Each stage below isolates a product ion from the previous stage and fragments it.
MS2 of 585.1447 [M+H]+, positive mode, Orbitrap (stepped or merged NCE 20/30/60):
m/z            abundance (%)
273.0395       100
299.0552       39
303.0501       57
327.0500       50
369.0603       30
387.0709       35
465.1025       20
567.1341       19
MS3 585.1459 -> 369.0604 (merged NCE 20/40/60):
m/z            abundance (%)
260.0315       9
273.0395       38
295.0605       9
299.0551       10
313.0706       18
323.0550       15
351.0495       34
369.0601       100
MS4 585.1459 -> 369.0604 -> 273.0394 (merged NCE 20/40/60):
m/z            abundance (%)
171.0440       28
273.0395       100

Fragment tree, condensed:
C25H29O16+ -(C6H16O8)-> C19H13O8+ -(C5H4O2)-> C14H9O6+
FORMULA: C25H28O16
CLASS: Organoheterocyclic compounds / Benzopyrans
NAME: Neomangiferin
SMILES: O=c1c2cc(OC3OC(CO)C(O)C(O)C3O)c(O)cc2oc2cc(O)c(C3OC(CO)C(O)C(O)C3O)c(O)c12
